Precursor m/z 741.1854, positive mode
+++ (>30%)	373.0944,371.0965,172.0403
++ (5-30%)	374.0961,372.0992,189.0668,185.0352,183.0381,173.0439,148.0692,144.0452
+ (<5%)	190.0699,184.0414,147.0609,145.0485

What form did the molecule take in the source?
[2M+H]+
Deduce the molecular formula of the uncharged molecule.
C20H16ClFN2O2
Annotate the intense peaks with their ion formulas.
147.0609 C10H8F+
Which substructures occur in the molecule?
amide, benzene ring, pyridine, aryl fluoride, aryl chloride
Elucidated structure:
c12ccccc1c(=O)[nH]c(C(=O)NC1CC(c3ccc(F)c(Cl)c3)C1)c2
Compound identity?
1-oxo-N-[(1r,3r)-3-(3-chloro-4-fluorophenyl)cyclobutyl]-1,2-dihydroisoquinoline-3-carboxamide
Instrument:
Bruker timsTOF Pro 2
CE:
20/40/60 eV combined
CCS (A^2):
277.4
